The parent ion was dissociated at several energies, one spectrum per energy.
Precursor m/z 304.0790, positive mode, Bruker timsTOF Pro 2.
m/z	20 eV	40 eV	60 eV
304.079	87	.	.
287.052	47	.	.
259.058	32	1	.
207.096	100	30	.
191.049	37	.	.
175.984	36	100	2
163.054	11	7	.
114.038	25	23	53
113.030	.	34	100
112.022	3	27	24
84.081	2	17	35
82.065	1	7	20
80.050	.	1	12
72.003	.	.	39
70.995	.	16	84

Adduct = [M+H]+
Fragments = 287.052 C11H15N2O3S2+, 259.058 C10H15N2O2S2+, 191.049 C6H11N2O3S+, 175.984 C5H6NO2S2+, 163.054 C5H11N2O2S+, 114.038 C5H8NS+, 113.030 C5H7NS+, 112.022 C5H6NS+
Formula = C11H17N3O3S2
Smiles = Cc1nc(C)c(S(=O)(=O)N2CC(C)C(C(N)=O)C2)s1
